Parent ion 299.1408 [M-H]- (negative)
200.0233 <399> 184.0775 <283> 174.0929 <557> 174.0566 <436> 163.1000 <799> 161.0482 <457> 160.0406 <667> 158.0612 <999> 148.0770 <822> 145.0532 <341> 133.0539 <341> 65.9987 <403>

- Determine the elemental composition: C17H20N2O3
- Give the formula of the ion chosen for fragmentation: C17H19N2O3-
- Which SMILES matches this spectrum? c1(O)cc(C)c(NC(=O)c2conc2C2CC2)cc1C(C)C
- Library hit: 3-cyclopropyl-N-[4-hydroxy-2-methyl-5-(propan-2-yl)phenyl]-1,2-oxazole-4-carboxamide
- Instrument: Bruker timsTOF Pro 2
- Which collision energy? 60 eV
- CCS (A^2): 175.3
